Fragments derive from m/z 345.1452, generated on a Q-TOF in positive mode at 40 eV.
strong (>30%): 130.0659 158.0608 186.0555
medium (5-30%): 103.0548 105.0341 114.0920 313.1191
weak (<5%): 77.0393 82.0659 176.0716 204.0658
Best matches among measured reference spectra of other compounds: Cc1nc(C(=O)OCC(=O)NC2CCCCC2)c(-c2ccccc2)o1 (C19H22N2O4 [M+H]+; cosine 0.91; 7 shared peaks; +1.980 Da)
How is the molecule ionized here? [M+H]+
Formula: C18H20N2O5
Major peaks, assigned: 186.0555 C11H8NO2+, 158.0608 C10H8NO+, 130.0659 C9H8N+
Structure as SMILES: COCC1(C(=O)O)CCCN1C(=O)c1nc(C)oc1-c1ccccc1
Name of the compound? 2-(methoxymethyl)-1-(2-methyl-5-phenyl-1,3-oxazole-4-carbonyl)pyrrolidine-2-carboxylic acid
